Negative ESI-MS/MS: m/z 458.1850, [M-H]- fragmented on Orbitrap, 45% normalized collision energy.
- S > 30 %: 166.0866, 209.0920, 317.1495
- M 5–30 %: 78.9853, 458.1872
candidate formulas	C14H28ClF2N9O4 (+0.4 ppm), C24H30ClN3O4 (-0.5 ppm), C19H27F2N5O6 (-1.4 ppm), C16H30N9O3PS (-1.6 ppm), C22H35ClNO5P (-4.1 ppm); 88 CHNOPSFCl formulas within 5 ppm
formula	C24H30ClN3O4
fragments	317.1495 C17H21N2O4-, 166.0866 C9H12NO2-
smiles	CCOC(=O)c1c(C)[nH]c(C(=O)N2CCC(CC(=O)NCc3ccccc3Cl)CC2)c1C
